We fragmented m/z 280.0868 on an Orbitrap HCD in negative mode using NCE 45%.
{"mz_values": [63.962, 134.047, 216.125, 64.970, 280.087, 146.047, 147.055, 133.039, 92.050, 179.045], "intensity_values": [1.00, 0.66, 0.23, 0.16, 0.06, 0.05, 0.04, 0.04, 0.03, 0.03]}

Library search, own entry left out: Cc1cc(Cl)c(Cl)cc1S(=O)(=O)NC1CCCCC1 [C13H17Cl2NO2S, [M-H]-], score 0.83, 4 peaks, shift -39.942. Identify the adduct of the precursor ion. [M-H]-. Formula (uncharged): C11H15N5O2S. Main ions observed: 216.125 C11H14N5-, 146.047 C6H4N5-, 134.047 C5H4N5-, 64.970 HO2S-, 63.962 O2S-. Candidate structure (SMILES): n1cnc2[nH]ncc2c1NCC1CCS(=O)(=O)CC1.
